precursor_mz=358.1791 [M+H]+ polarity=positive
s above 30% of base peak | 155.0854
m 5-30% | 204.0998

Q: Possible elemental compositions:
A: C17H20FN7O (+1.4 ppm), C10H28N7O3PS (+1.8 ppm), C17H28FN3S2 (+2.7 ppm), C22H22F3N (+3.9 ppm), C17H23N7S (-4.9 ppm); 26 CHNOPSFCl formulas within 5 ppm
Q: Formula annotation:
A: C22H22F3N
Q: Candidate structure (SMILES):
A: CC(NCCCc1cccc(C(F)(F)F)c1)c1cccc2ccccc12
Q: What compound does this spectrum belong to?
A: Cinacalcet
Q: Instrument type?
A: Orbitrap ID-X
Q: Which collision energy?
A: 15% (normalized)
